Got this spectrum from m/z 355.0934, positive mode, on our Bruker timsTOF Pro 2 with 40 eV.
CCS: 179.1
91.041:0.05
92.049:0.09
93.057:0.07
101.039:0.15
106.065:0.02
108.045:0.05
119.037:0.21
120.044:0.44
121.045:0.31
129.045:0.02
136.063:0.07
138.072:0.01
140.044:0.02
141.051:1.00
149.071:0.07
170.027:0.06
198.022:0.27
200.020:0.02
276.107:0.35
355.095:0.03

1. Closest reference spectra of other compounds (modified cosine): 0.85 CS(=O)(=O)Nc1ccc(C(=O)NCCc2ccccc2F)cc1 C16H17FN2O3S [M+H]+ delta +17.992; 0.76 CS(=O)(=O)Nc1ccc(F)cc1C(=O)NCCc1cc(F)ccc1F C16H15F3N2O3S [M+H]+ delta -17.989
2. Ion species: [M+H]+
3. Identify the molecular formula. C16H16F2N2O3S
4. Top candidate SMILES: CS(=O)(=O)Nc1cccc(C(=O)NCCc2c(F)cccc2F)c1
